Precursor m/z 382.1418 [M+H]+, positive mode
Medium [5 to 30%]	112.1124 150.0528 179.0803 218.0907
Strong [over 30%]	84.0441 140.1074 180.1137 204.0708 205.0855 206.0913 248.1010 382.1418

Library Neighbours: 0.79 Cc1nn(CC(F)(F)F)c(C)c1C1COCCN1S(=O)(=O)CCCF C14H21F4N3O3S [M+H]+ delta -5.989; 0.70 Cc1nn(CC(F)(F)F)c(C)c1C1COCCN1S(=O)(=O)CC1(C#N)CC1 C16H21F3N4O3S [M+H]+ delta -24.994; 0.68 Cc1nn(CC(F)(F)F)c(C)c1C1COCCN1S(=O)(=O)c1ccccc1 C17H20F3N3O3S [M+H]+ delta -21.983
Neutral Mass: 381.1334
Formula: C15H22F3N3O3S
Precursor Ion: C15H23F3N3O3S+
Fragments: 248.1010 C10H13F3N3O+; 218.0907 C9H11F3N3+; 204.0708 C8H14NO3S+; 179.0803 C7H10F3N2+; 84.0441 C4H6NO+
Rdbe: 5
Smiles: O=S(=O)(N1CCOCC1c1c(C)nn(CC(F)(F)F)c1C)C1(C)CC1
Instrument: Bruker timsTOF Pro 2
Collision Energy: 40 eV
Ccs: 179.3
